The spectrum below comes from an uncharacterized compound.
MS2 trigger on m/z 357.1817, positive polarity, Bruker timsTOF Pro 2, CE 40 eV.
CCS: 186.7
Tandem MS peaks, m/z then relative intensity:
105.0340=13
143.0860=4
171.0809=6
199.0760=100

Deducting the [M+H]+ adduct from the precursor gives 357.1817 - 1.0073 = 356.1744 Da.
We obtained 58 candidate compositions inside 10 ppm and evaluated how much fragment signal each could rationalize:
C11H26FN6O4P +2.0 ppm, 87%
C20H24N2O4 +2.3 ppm, 100%
C10H22F2N8O4 +3.4 ppm, 90%
C12H28N4O6S +4.1 ppm, 82%
C11H29N6O3PS -4.3 ppm, 87%
Consensus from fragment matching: C20H24N2O4 (+2.3 ppm error, RDBE 10).
Candidate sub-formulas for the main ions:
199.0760 C13H11O2+, loss of C7H14N2O2
171.0809 C12H11O+, loss of C8H14N2O3
143.0860 C11H11+, loss of C9H14N2O4
105.0340 C7H5O+, loss of C13H20N2O3
Annotated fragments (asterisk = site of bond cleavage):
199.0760 *C(=O)c1c(-c2ccccc2)oc(C)c1C
171.0809 *c1c(-c2ccccc2)oc(C)c1C
So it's COCC(=O)N1CCN(C(=O)c2c(-c3ccccc3)oc(C)c2C)CC1, which fits C20H24N2O4.
Closely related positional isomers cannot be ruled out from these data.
